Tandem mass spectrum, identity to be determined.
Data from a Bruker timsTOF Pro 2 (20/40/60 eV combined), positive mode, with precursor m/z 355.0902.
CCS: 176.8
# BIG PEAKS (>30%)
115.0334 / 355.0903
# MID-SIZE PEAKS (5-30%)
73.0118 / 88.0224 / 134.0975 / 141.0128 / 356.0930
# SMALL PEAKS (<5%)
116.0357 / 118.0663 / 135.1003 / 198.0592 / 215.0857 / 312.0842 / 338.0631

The [M+H]+ assignment implies a neutral mass of 355.0902 - 1.0073 = 354.0829 Da.
Accurate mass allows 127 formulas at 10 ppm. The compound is C14H18N4O3S2 (+2.5 ppm, 8 rings plus double bonds).
Formulas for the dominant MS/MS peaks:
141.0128 C5H5N2OS+, loss of C9H14N2O2S
115.0334 C4H7N2S+, loss of C10H12N2O3S
Verdict: Cc1cnc(NC(=O)NCc2ccc(S(=O)(=O)N(C)C)cc2)s1 (formula C14H18N4O3S2).
